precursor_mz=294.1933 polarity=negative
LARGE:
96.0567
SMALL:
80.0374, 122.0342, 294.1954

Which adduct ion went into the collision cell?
[M-H]-
Identify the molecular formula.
C14H25N5O2
Give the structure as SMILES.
CC(C)C(CNC(=O)NCc1cc[nH]n1)N1CCOCC1
Instrument:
Bruker timsTOF Pro 2
CE:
stepped 20/40/60 eV
CCS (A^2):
168.8
